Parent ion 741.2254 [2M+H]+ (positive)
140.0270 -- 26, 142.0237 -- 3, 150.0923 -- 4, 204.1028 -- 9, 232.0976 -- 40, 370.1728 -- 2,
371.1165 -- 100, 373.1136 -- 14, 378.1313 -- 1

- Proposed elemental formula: C20H19ClN2O3
- Main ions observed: 371.1165 C20H20ClN2O3+, 232.0976 C13H14NO3+, 140.0270 C7H7ClN+
- Rings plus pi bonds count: 12
- What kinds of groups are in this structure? amide; lactam; phenol; benzene ring; aryl chloride
- Any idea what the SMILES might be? O=C(C1CC(=O)N(c2ccccc2Cl)C1)N1CCc2c(O)cccc2C1
- Name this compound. 1-(2-chlorophenyl)-4-(5-hydroxy-1,2,3,4-tetrahydroisoquinoline-2-carbonyl)pyrrolidin-2-one
- Instrument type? Bruker timsTOF Pro 2
- CE: stepped 20/40/60 eV
- Collision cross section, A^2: 257.1
